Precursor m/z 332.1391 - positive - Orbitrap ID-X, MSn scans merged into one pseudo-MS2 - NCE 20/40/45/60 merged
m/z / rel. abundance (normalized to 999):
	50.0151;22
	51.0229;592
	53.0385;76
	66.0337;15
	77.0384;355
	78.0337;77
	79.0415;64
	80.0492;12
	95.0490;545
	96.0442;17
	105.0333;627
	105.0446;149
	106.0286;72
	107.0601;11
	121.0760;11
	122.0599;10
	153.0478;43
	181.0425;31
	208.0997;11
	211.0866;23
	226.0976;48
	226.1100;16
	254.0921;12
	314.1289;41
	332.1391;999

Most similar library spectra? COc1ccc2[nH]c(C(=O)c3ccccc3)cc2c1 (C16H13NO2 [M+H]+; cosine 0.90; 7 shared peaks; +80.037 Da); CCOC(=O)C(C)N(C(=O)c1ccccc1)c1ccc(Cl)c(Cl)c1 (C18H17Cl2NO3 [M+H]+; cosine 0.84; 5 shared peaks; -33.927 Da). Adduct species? [M+H]+. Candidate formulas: C20H17N3O2 (-0.8 ppm), C11H19FN7O2P (-1.1 ppm), C9H22FN5O5S (-2.2 ppm), C11H23ClFN3O5 (+2.4 ppm), C8H20F2N7O3P (-4.6 ppm); 28 CHNOPSFCl formulas within 5 ppm. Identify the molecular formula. C20H17N3O2. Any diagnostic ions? 105.0333 = benzoyl; 77.0384 = phenyl. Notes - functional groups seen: amide; benzene ring; pyridine. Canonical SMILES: Cc1cc(NC(=O)c2ccncc2)ccc1NC(=O)c1ccccc1.
